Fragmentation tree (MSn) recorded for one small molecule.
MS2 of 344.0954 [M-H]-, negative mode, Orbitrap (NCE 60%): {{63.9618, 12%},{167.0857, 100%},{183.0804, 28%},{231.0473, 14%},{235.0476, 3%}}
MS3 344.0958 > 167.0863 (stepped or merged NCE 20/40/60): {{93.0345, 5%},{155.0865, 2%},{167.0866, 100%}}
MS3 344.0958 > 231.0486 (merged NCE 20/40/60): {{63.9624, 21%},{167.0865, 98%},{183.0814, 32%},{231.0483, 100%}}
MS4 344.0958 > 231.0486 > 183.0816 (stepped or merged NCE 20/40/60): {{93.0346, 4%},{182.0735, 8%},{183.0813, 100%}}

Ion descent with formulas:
C18H18NO4S- -(C5H7NO4S)-> C13H11-
C18H18NO4S- -(C5H7NO2)-> C13H11O2S- -(OS)-> C13H11O-
What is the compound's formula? C18H19NO4S. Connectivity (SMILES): c1(S(=O)(=O)N2CCCC2C(=O)O)ccc(-c2ccc(C)cc2)cc1.
